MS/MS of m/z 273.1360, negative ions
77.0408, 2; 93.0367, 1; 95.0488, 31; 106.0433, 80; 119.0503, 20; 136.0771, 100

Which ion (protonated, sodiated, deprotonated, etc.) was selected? [M-H]-. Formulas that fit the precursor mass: C14H18N4O2 (+1.1 ppm), C14H26OS2 (+2.8 ppm), C12H23N2O3P (-4.9 ppm), C13H23ClN2O2 (-5.6 ppm), C8H20F2N4O4 (-7.2 ppm); 12 CHNOPSFCl formulas within 10 ppm. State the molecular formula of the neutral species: C14H18N4O2. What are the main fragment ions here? 136.0771 C8H10NO-, 119.0503 C8H7O-, 95.0488 C6H7O-. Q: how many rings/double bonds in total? 8. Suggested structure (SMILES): Cc1cc(NC(=O)NCCc2ccc(O)cc2)nn1C. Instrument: Bruker timsTOF Pro 2. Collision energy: 40 eV. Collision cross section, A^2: 160.1.
